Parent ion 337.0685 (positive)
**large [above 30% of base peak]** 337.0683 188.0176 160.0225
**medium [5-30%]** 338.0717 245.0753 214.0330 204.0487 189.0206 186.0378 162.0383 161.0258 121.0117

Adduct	[M+H]+
Neutral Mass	336.0602
Formula	C15H16N2O3S2
Precursor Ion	C15H17N2O3S2+
Smiles	CN(C(=O)c1cnc(-c2ccccc2)s1)C1CCS(=O)(=O)C1
Instrument	Bruker timsTOF Pro 2
Collision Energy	20/40/60 eV combined
Ccs	180.0
